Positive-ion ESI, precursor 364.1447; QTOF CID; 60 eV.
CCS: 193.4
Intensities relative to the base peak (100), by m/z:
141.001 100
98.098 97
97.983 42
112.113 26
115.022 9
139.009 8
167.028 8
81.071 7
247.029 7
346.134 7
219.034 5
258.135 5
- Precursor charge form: [M+H]+
- Precursor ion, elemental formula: C16H22N5O3S+
- For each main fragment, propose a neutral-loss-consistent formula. 141.001 C6H5O2S+, 112.113 C7H14N+, 98.098 C6H12N+
- Lost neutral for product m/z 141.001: C10H17N5O
- Assigned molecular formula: C16H21N5O3S
- Rings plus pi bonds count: 9
- Substance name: N-{1-[2-(azepan-1-yl)-2-oxoethyl]-1H-1,2,4-triazol-3-yl}-4-methoxythiophene-2-carboxamide
- Write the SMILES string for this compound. c1(NC(=O)c2cc(OC)cs2)ncn(CC(=O)N2CCCCCC2)n1
